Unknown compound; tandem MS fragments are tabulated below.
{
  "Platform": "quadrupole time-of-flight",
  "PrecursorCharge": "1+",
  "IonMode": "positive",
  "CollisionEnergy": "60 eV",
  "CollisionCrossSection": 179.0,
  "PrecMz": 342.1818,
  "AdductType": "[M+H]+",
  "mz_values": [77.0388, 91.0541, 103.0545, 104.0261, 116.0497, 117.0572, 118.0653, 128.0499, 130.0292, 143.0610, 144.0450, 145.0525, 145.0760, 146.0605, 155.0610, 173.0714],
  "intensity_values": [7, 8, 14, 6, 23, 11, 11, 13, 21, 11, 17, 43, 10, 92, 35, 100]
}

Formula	C19H23N3O3
Smiles	Cc1nn(CC(=O)N(CC2CCOC2)C2CC2)c(=O)c2ccccc12
